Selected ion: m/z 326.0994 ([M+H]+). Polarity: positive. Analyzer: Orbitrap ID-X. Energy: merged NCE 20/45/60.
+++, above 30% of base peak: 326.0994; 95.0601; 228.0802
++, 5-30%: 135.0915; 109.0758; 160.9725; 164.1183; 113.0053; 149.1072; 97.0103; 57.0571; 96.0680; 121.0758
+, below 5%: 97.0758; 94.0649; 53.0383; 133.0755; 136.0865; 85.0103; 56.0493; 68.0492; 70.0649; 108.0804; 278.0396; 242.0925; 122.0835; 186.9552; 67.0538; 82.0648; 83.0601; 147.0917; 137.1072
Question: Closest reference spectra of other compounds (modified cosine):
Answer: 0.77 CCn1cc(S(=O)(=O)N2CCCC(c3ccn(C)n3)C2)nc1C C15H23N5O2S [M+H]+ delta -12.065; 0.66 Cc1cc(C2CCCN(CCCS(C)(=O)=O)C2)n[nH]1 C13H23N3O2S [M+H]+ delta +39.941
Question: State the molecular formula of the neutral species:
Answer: C14H19N3O2S2
Question: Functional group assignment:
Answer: sulfonamide, piperidine, thiophene, pyrazole
Question: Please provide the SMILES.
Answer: Cc1ccc(S(=O)(=O)N2CCCC(c3ccn(C)n3)C2)s1
